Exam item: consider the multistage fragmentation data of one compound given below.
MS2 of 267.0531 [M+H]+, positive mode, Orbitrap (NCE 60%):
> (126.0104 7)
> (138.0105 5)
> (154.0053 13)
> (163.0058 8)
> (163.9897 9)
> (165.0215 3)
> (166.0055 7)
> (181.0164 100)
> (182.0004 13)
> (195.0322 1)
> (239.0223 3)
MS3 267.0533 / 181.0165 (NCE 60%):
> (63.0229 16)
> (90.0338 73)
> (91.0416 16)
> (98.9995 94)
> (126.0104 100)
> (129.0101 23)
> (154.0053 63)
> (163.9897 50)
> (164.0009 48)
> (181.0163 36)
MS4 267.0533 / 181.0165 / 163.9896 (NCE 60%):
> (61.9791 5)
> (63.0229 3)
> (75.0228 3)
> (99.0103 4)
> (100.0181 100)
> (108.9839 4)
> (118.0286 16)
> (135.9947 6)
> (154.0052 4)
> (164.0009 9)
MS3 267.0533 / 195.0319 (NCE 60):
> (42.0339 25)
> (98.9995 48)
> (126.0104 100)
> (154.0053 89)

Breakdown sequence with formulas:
C12H12ClN2O3+, minus C4H6O2 gives C8H6ClN2O+, minus H3N gives C8H3ClNO+
C12H12ClN2O3+, minus C3H4O2 gives C9H8ClN2O+
1. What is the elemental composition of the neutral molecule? C12H11ClN2O3
2. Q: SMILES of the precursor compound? CCOC(=O)Cn1cnc2cc(Cl)ccc2c1=O
3. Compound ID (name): ethyl 2-(7-chloro-4-oxo-3,4-dihydroquinazolin-3-yl)acetate
